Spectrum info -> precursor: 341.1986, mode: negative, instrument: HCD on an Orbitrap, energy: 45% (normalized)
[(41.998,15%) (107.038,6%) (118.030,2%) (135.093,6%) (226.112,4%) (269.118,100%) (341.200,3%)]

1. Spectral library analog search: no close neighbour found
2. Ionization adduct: [M-H]-
3. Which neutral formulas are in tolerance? C19H26N4O2 (+0.9 ppm), C12H26N10S (-1.1 ppm), C15H31FO7 (+1.4 ppm), C9H24F2N10O2 (+2.0 ppm), C11H30N6O4S (+2.8 ppm); 18 CHNOPSFCl formulas within 5 ppm
4. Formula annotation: C19H26N4O2
5. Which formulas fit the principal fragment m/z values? 269.118 C15H15N3O2-; 135.093 C8H11N2-; 41.998 CNO-
6. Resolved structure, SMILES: C(COc1ccc(NC(=O)c2n[nH]c3c2CCCCC3)cc1)N(C)C
